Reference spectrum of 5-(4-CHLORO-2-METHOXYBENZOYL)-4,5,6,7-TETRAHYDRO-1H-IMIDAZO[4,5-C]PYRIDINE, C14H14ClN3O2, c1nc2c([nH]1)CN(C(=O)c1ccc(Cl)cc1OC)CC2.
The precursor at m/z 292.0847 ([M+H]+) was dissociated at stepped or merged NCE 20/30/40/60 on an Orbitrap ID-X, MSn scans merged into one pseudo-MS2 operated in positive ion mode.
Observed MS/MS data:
> 30 %:
169.0052 [C8H6ClO2+]
5–30 %:
53.0385, 63.0229, 75.0229 [C6H3+], 80.0493 [C5H6N+], 95.0491, 107.0603 [C6H7N2+], 125.9866 [C6H3ClO+], 129.0101 [C6H6ClO+], 139.0058, 186.0318 [C8H9ClNO2+], 292.0850 [C14H15ClN3O2+]
≤ 5 %:
81.0334, 95.0603 [C5H7N2+], 97.9917 [C5H3Cl+], 171.9923
